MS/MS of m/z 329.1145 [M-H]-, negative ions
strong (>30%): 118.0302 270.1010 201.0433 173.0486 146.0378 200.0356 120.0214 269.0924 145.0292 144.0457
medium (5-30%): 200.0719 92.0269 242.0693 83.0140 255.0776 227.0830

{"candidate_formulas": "C13H14F4N6 (+0.5 ppm), C17H18N2O5 (+0.6 ppm), C18H22N2S2 (-2.0 ppm), C9H22N4O7S (+2.6 ppm); 66 CHNOPSFCl formulas within 10 ppm", "formula": "C17H18N2O5", "fragments": "270.1010 C15H14N2O3-; 200.0356 C11H6NO3-; 173.0486 C10H7NO2-", "rdbe": "10", "smiles": "COc1ccc(-c2nc(C(=O)N3CCCC3C(=O)O)c(C)o2)cc1", "instrument": "Bruker timsTOF Pro 2", "collision_energy": "40 eV", "ccs": "187.0"}
